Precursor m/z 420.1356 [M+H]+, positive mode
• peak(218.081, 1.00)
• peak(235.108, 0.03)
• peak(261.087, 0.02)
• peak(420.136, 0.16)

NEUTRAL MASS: 419.1293
CANDIDATE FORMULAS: C20H19F2N3O5 (-2.3 ppm), C11H27ClN7O4PS (+2.8 ppm), C12H21ClF3N7O4 (-3.0 ppm), C9H20F6N7O3P (+3.3 ppm), C19H27Cl2NO5 (+4.0 ppm); 95 CHNOPSFCl formulas within 5 ppm
FORMULA: C20H19F2N3O5
FRAGMENTS: 235.108 C12H15N2O3+; 218.081 C12H12NO3+
SMILES: O=C(Nc1ccc(OC(F)F)cc1)NC1CC(=O)N(c2ccc3c(c2)OCCO3)C1
INSTRUMENT: Orbitrap ID-X
COLLISION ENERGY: NCE 20
